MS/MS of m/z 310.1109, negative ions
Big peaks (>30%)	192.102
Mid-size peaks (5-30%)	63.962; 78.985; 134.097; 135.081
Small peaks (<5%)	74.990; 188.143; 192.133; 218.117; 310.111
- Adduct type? [M-H]-
- Monoisotopic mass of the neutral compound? 311.1191
- MolecularFormula: C15H21NO4S
- In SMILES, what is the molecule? S1(=O)(=O)CCC(NC(=O)COc2ccc(C(C)C)cc2)C1
- MS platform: Orbitrap ID-X
- Energy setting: 30% (normalized)
